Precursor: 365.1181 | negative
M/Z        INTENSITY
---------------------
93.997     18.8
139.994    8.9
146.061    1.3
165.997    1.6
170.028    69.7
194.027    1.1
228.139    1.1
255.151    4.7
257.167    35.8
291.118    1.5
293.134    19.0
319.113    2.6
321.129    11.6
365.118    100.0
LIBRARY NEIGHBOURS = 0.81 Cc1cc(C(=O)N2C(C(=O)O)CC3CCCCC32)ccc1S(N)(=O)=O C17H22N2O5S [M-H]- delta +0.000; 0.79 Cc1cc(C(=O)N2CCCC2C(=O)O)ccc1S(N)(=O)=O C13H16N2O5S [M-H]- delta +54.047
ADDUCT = [M-H]-
FORMULA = C17H22N2O5S
FRAGMENTS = 321.129 C16H21N2O3S-; 293.134 C15H21N2O2S-; 170.028 C7H8NO2S-; 139.994 C6H4O2S-; 93.997 CH4NO2S-
GROUPS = carboxylic acid, amide, sulfonamide, benzene ring, pyrrolidine
SMILES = CNS(=O)(=O)c1ccc(C(=O)N2C(C(=O)O)CC3CCCCC32)cc1
INSTRUMENT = Bruker timsTOF Pro 2
COLLISION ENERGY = 20/40/60 eV combined
CCS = 181.4
